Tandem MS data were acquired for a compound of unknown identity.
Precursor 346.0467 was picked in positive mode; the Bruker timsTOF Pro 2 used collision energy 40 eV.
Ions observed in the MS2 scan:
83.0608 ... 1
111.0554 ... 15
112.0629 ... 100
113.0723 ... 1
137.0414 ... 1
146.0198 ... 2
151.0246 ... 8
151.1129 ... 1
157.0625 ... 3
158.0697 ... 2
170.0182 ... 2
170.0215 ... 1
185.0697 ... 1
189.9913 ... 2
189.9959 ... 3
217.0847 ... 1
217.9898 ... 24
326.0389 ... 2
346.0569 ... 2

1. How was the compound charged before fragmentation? [M+H]+
2. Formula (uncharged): C13H10F3N3O3S
3. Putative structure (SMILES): CCc1nc(CS(=O)(=O)c2ccc(C#N)c(C(F)(F)F)c2)no1
